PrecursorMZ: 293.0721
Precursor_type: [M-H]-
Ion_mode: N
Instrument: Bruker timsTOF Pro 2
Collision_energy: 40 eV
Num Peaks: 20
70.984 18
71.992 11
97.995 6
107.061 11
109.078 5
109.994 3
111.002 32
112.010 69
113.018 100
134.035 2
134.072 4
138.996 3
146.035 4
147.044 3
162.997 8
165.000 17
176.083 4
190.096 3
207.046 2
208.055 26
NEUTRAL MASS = 294.0787
FRAGMENTS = 134.072 C7H8N3-; 113.018 C4H5N2S-; 111.002 C4H3N2S-; 109.994 C4H2N2S-; 109.078 C6H9N2-; 107.061 C6H7N2-
FORMULA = C12H14N4O3S
GROUPS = carboxylic acid, amide, pyrazole, thiazole
SMILES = CCCn1cc(C(=O)NCc2nc(C(=O)O)cs2)cn1
